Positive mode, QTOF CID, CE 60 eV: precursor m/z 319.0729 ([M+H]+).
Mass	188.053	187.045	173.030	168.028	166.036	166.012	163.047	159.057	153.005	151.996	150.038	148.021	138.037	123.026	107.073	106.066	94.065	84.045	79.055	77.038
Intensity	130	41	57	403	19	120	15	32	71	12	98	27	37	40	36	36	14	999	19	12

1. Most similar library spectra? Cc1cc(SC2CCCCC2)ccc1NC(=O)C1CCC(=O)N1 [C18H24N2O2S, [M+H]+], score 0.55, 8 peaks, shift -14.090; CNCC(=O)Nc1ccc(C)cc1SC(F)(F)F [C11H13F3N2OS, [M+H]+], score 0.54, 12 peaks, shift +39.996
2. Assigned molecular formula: C13H13F3N2O2S
3. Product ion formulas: 188.053 C11H10NS+; 187.045 C11H9NS+; 173.030 C10H7NS+; 168.028 C8H7FNS+; 166.012 C8H5FNS+; 138.037 C7H8NS+; 123.026 C7H7S+; 84.045 C4H6NO+
4. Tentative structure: Cc1ccc(NC(=O)C2CCC(=O)N2)c(SC(F)(F)F)c1
